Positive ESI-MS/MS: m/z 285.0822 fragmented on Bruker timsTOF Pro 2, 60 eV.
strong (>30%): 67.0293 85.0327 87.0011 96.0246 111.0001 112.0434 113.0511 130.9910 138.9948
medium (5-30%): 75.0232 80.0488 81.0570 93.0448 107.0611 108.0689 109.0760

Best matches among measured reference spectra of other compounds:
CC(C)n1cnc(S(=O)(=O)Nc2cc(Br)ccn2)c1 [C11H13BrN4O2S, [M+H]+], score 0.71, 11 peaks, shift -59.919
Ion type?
[M+H]+
Formulas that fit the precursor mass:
C8H14F2N4O3S (-1.9 ppm), C11H13FN4O2S (+2.1 ppm), C14H12N4OS (+6.1 ppm); 38 CHNOPSFCl formulas within 10 ppm
Formula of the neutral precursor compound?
C11H13FN4O2S
Identify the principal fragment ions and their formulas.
130.9910 C3H3N2O2S+; 113.0511 C5H6FN2+; 111.0001 C4H3N2S+; 96.0246 C5H3FN+; 67.0293 C3H3N2+
From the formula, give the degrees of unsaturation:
7
Tentative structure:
CC(C)n1cnc(S(=O)(=O)Nc2ncccc2F)c1
